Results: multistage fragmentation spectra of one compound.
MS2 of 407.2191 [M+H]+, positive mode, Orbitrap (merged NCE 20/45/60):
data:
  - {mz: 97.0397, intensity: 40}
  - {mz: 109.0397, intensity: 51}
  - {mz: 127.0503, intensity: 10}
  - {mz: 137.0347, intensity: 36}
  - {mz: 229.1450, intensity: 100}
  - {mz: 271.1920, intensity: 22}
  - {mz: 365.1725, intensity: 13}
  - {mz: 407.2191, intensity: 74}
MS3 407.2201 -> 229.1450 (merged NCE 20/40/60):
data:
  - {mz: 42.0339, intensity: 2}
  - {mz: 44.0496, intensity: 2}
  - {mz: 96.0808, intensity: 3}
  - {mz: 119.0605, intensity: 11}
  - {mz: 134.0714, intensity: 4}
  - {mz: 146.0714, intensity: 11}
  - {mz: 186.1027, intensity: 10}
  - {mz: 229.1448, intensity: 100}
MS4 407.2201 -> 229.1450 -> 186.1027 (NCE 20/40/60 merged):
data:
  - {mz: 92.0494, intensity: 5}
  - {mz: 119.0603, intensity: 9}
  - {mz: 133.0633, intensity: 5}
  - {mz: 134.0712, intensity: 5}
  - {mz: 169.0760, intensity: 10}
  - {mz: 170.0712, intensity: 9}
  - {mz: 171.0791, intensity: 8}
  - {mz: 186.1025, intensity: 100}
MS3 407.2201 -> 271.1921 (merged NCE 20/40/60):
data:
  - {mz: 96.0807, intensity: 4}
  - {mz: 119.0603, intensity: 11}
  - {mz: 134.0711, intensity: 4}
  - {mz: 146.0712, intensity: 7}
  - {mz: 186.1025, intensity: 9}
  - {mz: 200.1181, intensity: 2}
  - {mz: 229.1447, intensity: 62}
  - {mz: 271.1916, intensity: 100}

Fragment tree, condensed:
C22H27N6O2+ -(C9H10N2O2)-> C13H17N4+ -(C2H5N)-> C11H12N3+
C22H27N6O2+ -(C6H4N2O2)-> C16H23N4+
formula: C22H26N6O2
smiles: CC(C)n1c(N2CC3CN(C(=O)Cn4ncccc4=O)CC3C2)nc2ccccc21
